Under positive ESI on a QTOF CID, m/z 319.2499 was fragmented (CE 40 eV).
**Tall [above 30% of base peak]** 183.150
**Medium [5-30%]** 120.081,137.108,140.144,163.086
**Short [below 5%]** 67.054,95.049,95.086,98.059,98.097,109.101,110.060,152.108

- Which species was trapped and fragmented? [M+H]+
- What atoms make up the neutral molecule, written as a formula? C18H30N4O
- SMILES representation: Cc1ccc(CNC(=O)NCC2N(C)CCCC2(C)C)nc1C
